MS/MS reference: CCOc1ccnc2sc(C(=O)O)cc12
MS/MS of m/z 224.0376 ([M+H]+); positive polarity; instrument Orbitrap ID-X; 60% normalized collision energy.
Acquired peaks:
peak;m/z;intensità
1;177.9957;100
2;134.0058;59
3;196.0062;52
4;152.0164;38
5;90.0337;19
6;106.9949;9
7;122.0058;8
8;150.0008;6
9;80.0494;4
10;63.0229;3
11;97.0106;2
12;151.0085;2
